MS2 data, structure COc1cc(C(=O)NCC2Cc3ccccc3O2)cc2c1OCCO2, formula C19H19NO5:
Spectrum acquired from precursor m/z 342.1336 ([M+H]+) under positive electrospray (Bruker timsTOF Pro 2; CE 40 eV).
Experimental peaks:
193.050, 1000 (C10H9O4+); 165.055, 277 (C9H9O3+); 137.024, 83 (C7H5O3+); 107.013, 55 (C6H3O2+); 133.065, 31 (C9H9O+)
Collision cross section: 183.7
